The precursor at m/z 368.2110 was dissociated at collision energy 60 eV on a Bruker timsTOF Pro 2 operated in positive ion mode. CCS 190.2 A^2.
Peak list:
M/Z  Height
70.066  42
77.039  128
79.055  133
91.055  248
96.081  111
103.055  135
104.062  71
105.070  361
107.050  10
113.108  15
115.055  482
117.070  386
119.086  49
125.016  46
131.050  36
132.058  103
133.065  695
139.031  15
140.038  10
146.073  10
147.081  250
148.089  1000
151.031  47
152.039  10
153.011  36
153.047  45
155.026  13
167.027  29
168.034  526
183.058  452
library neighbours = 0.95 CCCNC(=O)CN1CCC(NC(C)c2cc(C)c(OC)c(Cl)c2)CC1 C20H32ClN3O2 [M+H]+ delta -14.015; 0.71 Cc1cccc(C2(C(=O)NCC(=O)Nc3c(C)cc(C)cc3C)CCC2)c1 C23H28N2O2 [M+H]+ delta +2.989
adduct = [M+H]+
neutral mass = 367.2027
formula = C19H30ClN3O2
smiles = COc1c(C)cc(C(C)NC2CCN(CC(=O)N(C)C)CC2)cc1Cl
